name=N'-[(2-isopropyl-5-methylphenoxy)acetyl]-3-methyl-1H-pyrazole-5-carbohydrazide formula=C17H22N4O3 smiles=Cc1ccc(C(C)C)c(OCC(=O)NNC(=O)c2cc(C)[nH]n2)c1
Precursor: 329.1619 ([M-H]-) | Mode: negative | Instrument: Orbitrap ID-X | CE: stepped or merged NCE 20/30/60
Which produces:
#ProductMz|RelativeIntensity|annotation
40.0190|2|C2H2N-
41.9982|3|CNO-
65.0144|2|C3HN2-
81.0454|43|C4H5N2-
82.0295|4|
123.0559|51|
138.0544|4|C5H6N4O-
139.0620|13|C5H7N4O-
149.0969|93|C10H13O-
179.0567|21|C7H7N4O2-
329.1612|100|C17H21N4O3-
